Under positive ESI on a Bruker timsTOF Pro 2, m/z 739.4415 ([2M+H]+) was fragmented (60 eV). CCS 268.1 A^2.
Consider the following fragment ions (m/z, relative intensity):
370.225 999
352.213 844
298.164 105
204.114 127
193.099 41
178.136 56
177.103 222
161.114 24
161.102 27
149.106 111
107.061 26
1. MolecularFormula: C20H27N5O2
2. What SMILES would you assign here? CC1Cc2c(nn(C)c2C(=O)N2CCc3c(ncn3C3CCC3)C2)C(C)O1
